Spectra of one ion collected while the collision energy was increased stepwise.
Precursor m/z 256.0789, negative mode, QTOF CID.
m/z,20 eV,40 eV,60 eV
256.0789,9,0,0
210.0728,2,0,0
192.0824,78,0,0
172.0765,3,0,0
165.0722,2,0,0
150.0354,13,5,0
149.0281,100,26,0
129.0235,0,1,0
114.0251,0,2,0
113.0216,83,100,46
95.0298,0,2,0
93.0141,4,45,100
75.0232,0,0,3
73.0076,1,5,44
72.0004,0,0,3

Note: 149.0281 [C8H4FNO-] is the top peak at low CE, replaced by 93.0141 [C6H2F-] once the energy is high.
{"adduct": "[M-H]-", "fragments": "192.0824 C11H11FNO-, 149.0281 C8H4FNO-, 113.0216 C6H3F2-, 93.0141 C6H2F-, 73.0076 C6H-", "formula": "C12H13F2NO3", "smiles": "CCCN(CC(=O)O)C(=O)c1cccc(F)c1F"}
